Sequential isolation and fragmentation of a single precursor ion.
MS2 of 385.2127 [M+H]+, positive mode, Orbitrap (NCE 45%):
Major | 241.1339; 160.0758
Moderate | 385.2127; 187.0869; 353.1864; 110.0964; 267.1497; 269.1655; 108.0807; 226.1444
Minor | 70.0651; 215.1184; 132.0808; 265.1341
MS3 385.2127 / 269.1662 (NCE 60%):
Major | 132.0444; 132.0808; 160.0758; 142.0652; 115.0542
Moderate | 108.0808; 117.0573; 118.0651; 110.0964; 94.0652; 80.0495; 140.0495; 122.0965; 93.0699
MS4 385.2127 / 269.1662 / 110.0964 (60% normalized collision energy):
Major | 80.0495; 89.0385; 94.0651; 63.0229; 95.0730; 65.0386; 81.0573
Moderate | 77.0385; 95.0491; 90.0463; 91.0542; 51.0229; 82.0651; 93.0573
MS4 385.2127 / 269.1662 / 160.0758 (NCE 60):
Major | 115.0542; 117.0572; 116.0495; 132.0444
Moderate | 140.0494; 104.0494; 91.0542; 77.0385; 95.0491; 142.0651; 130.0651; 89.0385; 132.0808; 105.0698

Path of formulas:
C22H29N2O4+, minus C5H8O3 gives C17H21N2O+, minus C10H9NO gives C7H12N+
C22H29N2O4+, minus C5H8O3 gives C17H21N2O+, minus C7H11N gives C10H10NO+
Best-fit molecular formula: C22H28N2O4
What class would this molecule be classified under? Indolizidines
Enter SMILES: C1(CC)CN2CCC3(C(=O)Nc4ccccc43)C2CC1C(=COC)C(=O)OC
